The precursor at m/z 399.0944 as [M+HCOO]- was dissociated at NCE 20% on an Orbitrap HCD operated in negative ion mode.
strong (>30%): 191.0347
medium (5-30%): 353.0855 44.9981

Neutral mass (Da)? 354.0951
For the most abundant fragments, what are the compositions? 191.0347 C10H7O4-, 44.9981 CHO2-
Which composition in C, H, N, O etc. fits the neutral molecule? C16H18O9
Which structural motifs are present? phenol; alcohol; glycoside; benzene ring
Give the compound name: Undulatoside A
Resolved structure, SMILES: Cc1cc(=O)c2c(O)cc(OC3OC(CO)C(O)C(O)C3O)cc2o1
